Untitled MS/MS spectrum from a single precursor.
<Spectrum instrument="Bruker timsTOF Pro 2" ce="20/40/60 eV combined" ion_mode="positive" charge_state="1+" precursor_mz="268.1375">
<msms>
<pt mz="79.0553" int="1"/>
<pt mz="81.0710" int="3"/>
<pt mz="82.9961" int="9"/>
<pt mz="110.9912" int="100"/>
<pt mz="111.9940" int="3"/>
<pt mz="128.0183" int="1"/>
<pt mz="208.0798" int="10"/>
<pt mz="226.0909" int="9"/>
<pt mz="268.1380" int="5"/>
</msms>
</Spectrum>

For [M+H]+ the neutral molecule weighs 268.1375 - 1.0073 = 267.1302.
Mass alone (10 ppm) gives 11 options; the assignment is C14H21NO2S, error +3.5 ppm, RDBE 5.
Which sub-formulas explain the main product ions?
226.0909 C11H16NO2S+, loss of propene (C3H6)
208.0798 C11H14NOS+, loss of C3H8O
110.9912 C5H3OS+, loss of C9H19NO
82.9961 C4H3S+, loss of C10H19NO2
Suggested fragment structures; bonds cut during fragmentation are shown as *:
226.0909 *OC1CC(NC(=O)c2ccsc2)C1(C)C
208.0798 *C1CC(NC(=O)c2ccsc2)C1(C)C
110.9912 *C(=O)c1ccsc1
82.9961 *c1ccsc1
The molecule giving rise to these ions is CC(C)OC1CC(NC(=O)c2ccsc2)C1(C)C (C14H21NO2S).
Be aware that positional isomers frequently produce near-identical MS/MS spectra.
